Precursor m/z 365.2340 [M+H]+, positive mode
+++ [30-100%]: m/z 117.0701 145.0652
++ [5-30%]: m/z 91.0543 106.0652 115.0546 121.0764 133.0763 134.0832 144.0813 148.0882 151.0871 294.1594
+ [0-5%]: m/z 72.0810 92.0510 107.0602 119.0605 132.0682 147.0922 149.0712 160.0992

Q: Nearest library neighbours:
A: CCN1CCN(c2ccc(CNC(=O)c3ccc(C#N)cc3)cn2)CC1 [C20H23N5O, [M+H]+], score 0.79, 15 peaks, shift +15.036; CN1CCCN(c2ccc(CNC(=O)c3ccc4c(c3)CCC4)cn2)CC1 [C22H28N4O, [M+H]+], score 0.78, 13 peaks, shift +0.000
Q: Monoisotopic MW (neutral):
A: 364.2263
Q: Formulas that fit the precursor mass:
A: C22H28N4O (+1.1 ppm), C19H34F2O2S (+5.4 ppm), C11H28N10O4 (-7.6 ppm); 29 CHNOPSFCl formulas within 10 ppm
Q: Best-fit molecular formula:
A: C22H28N4O
Q: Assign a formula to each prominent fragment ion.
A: 294.1594 C18H20N3O+, 148.0882 C8H10N3+, 145.0652 C10H9O+, 134.0832 C8H10N2+, 133.0763 C8H9N2+, 117.0701 C9H9+, 115.0546 C9H7+, 106.0652 C7H8N+
Q: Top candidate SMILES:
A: CCN1CCN(c2ccc(CNC(=O)c3ccc4c(c3)CCC4)cn2)CC1
Q: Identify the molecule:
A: N-{[6-(4-ethylpiperazin-1-yl)pyridin-3-yl]methyl}-2,3-dihydro-1H-indene-5-carboxamide
Q: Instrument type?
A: Bruker timsTOF Pro 2
Q: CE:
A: 60 eV
Q: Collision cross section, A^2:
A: 203.4
